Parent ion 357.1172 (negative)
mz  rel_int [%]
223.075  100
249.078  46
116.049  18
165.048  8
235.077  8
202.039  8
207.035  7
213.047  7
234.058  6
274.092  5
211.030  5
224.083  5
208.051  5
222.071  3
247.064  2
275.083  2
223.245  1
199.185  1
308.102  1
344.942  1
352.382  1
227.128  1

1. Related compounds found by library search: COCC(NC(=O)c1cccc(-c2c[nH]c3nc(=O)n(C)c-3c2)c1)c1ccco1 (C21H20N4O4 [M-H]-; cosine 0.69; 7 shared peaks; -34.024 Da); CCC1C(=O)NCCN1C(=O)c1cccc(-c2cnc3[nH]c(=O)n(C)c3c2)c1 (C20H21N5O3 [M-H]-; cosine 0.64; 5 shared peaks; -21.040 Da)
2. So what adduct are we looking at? [M-H]-
3. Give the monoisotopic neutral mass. 358.1241
4. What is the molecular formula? C18H16F2N4O2
5. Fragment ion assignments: 249.078 C14H9N4O-, 224.083 C13H10N3O-, 208.051 C12H6N3O-
6. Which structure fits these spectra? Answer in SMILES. Cn1c(=O)[nH]c2ncc(-c3cccc(C(=O)NC4(C(F)F)CC4)c3)cc21
7. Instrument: Bruker timsTOF Pro 2
8. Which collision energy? 60 eV
9. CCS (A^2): 192.6
